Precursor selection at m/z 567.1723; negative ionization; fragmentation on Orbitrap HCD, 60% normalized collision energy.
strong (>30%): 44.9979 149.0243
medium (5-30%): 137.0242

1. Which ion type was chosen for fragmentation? [M+HCOO]-
2. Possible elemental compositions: C25H30O12 (+0.7 ppm), C16H36Cl2N8O3S2 (+2.3 ppm), C22H42Cl2FO2PS2 (+3.1 ppm); 242 CHNOPSFCl formulas within 5 ppm
3. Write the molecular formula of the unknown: C25H30O12
4. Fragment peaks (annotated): 149.0243 C8H5O3-; 44.9979 CHO2-
5. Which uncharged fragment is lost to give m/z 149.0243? C18H26O11
6. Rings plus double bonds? 11
7. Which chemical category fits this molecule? Tannins
8. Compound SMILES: COC(=O)c1c(C)cc(OC(=O)c2c(C)cc(OC)cc2OC)cc1OC1OC(CO)C(O)C(O)C1O
